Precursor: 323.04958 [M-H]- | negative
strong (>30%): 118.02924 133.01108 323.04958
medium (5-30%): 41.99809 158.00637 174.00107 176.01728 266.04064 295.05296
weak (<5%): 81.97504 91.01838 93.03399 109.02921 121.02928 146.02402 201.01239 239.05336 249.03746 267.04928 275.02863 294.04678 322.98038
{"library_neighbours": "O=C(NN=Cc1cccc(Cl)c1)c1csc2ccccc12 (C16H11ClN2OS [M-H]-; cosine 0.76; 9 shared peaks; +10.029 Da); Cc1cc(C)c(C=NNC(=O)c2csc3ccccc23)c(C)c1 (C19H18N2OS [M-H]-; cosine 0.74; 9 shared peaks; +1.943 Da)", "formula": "C17H12N2O3S", "diagnostic_ions": "41.99809 = cyanate", "rdbe": "13", "smiles": "O=C(NN=Cc1ccc2c(c1)OCO2)c1csc2ccccc12", "instrument": "Orbitrap ID-X", "collision_energy": "stepped or merged NCE 20/30/60"}
